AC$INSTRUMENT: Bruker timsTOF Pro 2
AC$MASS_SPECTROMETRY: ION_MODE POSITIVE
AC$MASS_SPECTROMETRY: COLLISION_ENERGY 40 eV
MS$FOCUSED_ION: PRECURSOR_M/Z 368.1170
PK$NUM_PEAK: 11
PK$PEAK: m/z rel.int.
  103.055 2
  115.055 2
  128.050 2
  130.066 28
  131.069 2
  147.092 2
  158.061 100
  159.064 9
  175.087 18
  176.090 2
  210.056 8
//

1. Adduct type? [M+H]+
2. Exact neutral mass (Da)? 367.1088
3. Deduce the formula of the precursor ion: C20H19ClN3O2+
4. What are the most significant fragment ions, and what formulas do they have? 210.056 C13H8NO2+, 175.087 C10H11N2O+, 158.061 C10H8NO+, 130.066 C9H8N+
5. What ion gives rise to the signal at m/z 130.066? C9H8N+
6. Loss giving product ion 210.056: C7H11ClN2
7. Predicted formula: C20H18ClN3O2
8. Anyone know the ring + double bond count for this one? 13
9. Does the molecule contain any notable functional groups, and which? lactam; tertiary amine; benzene ring; pyridine; piperazine; aryl chloride
10. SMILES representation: O=C1NCCN(Cc2cc3ccccc3[nH]c2=O)C1c1ccccc1Cl
